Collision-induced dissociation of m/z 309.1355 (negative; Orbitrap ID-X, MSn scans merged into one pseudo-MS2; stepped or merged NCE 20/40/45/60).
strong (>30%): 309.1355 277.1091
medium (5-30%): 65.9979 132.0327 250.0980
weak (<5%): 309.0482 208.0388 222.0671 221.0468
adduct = [M-H]-
neutral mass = 310.1430
formula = C17H18N4O2
fragments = 277.1091 C16H13N4O-, 250.0980 C15H12N3O-, 65.9979 C3NO-
smiles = COC(=O)C(C#N)c1nc2ccccc2nc1N1CCCCC1
